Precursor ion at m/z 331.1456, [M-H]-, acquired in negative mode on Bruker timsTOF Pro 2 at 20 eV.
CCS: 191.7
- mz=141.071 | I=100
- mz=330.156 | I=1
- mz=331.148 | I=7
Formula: C21H20N2O2
Fragments: 141.071 C11H9-
Smiles: CN(C)C(=O)c1ccc(NC(=O)Cc2cccc3ccccc23)cc1
